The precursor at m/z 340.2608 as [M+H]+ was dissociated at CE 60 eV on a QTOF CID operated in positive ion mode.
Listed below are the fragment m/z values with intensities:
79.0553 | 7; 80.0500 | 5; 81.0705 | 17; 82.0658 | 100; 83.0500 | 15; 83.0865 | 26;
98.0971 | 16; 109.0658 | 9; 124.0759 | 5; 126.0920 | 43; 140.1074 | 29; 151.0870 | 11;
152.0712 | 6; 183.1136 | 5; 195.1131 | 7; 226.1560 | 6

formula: C18H33N3O3
rdbe: 4
smiles: CNC(=O)CC1CCN(C(=O)NCCOC2CCCCC2C)CC1
